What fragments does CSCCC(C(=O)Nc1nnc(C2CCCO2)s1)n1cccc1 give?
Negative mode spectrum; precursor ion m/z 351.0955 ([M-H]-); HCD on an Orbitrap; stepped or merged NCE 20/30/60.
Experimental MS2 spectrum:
351.0935 / 999 <C15H19N4O2S2->
46.9955 / 714 <CH3S->
303.0903 / 624 <C14H15N4O2S->
222.0691 / 579 <C10H12N3OS->
107.0242 / 570
174.0659 / 550
66.0342 / 395 <C4H4N->
170.0381 / 276 <C6H8N3OS->
57.9750 / 161
138.9962 / 154 <C5H3N2OS->
236.0482 / 129
41.0139 / 60
72.9858 / 51
